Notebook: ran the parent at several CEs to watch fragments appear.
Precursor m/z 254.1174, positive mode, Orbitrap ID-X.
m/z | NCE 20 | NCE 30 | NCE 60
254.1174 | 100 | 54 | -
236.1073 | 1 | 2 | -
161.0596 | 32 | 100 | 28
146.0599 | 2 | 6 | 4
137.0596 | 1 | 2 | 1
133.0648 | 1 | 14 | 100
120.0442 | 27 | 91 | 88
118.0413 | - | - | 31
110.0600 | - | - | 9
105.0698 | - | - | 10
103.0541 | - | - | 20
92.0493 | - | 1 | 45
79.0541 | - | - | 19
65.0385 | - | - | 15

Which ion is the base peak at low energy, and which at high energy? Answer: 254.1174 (C16H16NO2+) and 133.0648 (C9H9O+), respectively.
1. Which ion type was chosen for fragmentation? [M+H]+
2. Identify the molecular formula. C16H15NO2
3. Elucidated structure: COc1ccc(C=CC(=O)c2ccc(N)cc2)cc1
